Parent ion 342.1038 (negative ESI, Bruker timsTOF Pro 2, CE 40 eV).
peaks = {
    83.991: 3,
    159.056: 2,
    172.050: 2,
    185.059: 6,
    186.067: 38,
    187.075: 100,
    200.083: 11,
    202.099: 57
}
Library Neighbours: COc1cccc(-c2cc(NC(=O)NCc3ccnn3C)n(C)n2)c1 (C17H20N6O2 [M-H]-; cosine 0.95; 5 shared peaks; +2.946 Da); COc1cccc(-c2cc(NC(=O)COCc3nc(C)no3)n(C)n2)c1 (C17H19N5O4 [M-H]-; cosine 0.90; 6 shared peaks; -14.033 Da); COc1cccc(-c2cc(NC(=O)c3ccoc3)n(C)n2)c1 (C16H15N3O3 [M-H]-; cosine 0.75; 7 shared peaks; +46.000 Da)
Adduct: [M-H]-
Neutral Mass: 343.1103
Formula: C16H17N5O2S
Rdbe: 11
Groups: methoxy, urea, benzene ring, pyrazole, thiazole
Smiles: COc1cccc(-c2cc(NC(=O)NCc3nccs3)n(C)n2)c1
Name: 3-[3-(3-methoxyphenyl)-1-methyl-1H-pyrazol-5-yl]-1-[(1,3-thiazol-2-yl)methyl]urea
